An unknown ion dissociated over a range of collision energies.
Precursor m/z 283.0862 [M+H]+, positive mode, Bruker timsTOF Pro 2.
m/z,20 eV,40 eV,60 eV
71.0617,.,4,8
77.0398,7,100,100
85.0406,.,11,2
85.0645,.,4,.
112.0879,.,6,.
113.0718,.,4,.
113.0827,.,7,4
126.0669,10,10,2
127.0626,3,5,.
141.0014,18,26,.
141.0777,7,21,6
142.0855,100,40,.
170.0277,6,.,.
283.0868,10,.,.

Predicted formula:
C11H14N4O3S
Structure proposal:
CN(C)c1noc(CNS(=O)(=O)c2ccccc2)n1
Name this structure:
N-{[3-(dimethylamino)-1,2,4-oxadiazol-5-yl]methyl}benzenesulfonamide
